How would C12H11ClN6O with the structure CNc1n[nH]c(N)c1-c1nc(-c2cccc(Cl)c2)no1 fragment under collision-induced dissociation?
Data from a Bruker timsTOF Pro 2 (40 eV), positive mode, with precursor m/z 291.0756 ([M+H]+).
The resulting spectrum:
#mz	I	annotation
72.056	0.03
81.046	0.03	C4H5N2+
82.029	0.03
83.061	0.04
84.032	0.07
94.040	0.03	C4H4N3+
111.067	0.11	C4H7N4+
122.035	0.03
124.038	0.08
125.046	0.04
137.046	0.34
138.011	0.03
139.062	1.00
147.030	0.03	C6H3N4O+
274.050	0.03	C12H9ClN5O+
Ion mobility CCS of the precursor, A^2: 171.5
